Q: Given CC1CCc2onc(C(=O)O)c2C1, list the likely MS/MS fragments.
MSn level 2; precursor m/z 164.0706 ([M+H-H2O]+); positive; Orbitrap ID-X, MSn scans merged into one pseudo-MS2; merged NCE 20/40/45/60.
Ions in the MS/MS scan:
mz_values = { 164.071,136.076,108.081,93.057,56.049,67.054,107.073,65.038,42.034,41.038,95.049 };
intensity_values = { 100,29,16,13,12,10,8,8,4,4,4 };
